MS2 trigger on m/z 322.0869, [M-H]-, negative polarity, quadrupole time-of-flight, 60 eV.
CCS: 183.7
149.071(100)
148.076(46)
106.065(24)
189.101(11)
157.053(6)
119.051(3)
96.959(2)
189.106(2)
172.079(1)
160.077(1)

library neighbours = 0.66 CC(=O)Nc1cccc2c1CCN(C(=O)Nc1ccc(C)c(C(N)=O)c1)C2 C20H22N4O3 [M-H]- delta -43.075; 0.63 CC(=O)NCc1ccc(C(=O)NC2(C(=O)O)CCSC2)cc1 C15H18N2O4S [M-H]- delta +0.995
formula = C14H17N3O4S
fragments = 149.071 C8H9N2O-, 148.076 C9H10NO-, 106.065 C7H8N-
rdbe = 8
smiles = S1CCC(NC(=O)c2ccc(CNC(N)=O)cc2)(C(=O)O)C1
